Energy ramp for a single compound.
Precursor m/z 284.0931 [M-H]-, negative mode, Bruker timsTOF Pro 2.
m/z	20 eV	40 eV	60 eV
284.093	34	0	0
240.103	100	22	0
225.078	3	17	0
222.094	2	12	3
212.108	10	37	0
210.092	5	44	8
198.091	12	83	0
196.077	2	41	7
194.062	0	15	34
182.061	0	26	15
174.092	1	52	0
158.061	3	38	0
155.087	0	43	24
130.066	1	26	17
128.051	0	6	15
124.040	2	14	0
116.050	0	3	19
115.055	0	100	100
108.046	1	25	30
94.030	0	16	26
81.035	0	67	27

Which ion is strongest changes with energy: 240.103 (C15H14NO2-) at the low end, 115.055 (C9H7-) at the high end.
Fragments: 240.103 C15H14NO2-; 225.078 C14H11NO2-; 222.094 C15H12NO-; 212.108 C14H14NO-; 210.092 C14H12NO-; 198.091 C13H12NO-; 196.077 C13H10NO-; 194.062 C13H8NO-
Formula: C16H15NO4
Smiles: c1ccc2c(c1)CN(C(=O)c1ccoc1C)C(C(=O)O)C2
